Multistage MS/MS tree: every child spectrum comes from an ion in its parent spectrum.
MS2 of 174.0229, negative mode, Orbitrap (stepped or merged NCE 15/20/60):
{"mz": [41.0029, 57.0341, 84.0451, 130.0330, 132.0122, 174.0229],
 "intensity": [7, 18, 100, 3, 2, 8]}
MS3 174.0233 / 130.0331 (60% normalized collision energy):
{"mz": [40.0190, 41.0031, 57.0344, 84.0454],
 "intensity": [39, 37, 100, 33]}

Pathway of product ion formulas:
C6H8NO3S-, minus CO2 gives C5H8NOS-
adduct: [M-H]-
formula: C6H9NO3S
smiles: CC(=O)N1CSCC1C(=O)O
name: 3-acetylthiazolidine-4-carboxylic acid
